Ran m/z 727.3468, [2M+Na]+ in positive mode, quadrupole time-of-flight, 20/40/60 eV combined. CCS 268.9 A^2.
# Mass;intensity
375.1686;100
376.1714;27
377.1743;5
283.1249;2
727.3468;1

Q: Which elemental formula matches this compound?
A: C21H24N2O3
Q: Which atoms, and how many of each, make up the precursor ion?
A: C42H48N4NaO6+
Q: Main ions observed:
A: 375.1686 C21H24N2NaO3+
